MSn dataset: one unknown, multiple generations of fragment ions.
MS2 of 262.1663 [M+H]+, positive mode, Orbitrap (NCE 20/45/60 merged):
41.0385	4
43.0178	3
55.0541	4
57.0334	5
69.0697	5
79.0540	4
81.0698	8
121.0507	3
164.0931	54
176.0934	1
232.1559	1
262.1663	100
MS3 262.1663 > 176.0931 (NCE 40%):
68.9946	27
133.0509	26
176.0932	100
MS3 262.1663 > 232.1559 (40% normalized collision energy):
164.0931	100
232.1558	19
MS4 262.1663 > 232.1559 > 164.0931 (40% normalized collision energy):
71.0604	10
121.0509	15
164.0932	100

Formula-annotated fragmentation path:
C13H20N5O+ -(C5H10O)-> C8H10N5+
C13H20N5O+ -(CH2O)-> C12H18N5+ -(C5H8)-> C7H10N5+
1. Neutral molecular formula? C13H19N5O
2. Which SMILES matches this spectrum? CN(C)c1ncnc2c1ncn2CC1CCCOC1
